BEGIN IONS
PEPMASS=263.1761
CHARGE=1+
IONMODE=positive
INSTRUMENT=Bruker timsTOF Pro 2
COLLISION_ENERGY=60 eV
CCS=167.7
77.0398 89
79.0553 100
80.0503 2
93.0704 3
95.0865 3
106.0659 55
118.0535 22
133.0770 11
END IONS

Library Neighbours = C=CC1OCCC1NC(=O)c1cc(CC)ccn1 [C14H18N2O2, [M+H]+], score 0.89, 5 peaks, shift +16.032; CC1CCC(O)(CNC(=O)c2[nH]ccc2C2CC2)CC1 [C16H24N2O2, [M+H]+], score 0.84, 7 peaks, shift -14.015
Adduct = [M+H]+
Candidate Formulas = C15H22N2O2 (+2.7 ppm), C13H27O3P (-3.7 ppm), C14H27ClO2 (-4.3 ppm); 7 CHNOPSFCl formulas within 10 ppm
Formula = C15H22N2O2
Rdbe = 6
Smiles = c1cc(CC)nc(C(=O)NC(CO)C2CCCC2)c1
